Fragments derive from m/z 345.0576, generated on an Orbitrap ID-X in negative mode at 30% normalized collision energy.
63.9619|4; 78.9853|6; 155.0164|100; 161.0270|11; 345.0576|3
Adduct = [M-H]-
Formula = C13H18N2O5S2
Rdbe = 6
Smiles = Cc1ccc(S(=O)(=O)NNC(=O)CC2CCS(=O)(=O)C2)cc1
